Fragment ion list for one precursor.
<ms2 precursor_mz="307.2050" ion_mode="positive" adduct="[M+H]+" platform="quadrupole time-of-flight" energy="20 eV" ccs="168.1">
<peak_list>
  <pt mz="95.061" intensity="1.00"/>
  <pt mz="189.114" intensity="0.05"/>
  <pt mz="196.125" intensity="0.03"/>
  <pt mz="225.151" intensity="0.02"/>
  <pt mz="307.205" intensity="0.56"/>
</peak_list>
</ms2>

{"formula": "C15H23FN6", "smiles": "Cn1cncc1CNCC1CC(F)CN1Cc1ccnn1C"}
